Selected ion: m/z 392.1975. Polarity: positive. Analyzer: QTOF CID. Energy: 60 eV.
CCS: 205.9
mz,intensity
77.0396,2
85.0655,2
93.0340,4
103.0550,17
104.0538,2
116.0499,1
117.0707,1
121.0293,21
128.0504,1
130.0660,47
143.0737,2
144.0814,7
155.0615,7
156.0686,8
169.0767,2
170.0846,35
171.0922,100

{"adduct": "[M+H]+", "precursor_ion": "C23H26N3O3+", "formula": "C23H25N3O3", "smiles": "Cn1ccnc1C(NC(=O)c1ccc(OCC2CCCO2)cc1)c1ccccc1"}
